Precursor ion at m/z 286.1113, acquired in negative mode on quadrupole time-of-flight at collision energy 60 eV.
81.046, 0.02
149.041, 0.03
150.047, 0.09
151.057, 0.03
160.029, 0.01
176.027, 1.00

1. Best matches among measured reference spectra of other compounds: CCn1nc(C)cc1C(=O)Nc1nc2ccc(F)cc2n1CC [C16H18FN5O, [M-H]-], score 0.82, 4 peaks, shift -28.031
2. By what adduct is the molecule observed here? [M-H]-
3. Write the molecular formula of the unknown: C14H14FN5O
4. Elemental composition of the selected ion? C14H13FN5O-
5. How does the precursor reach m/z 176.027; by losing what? C6H10N2
6. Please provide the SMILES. CCn1c(NC(=O)c2ccnn2C)nc2cc(F)ccc21
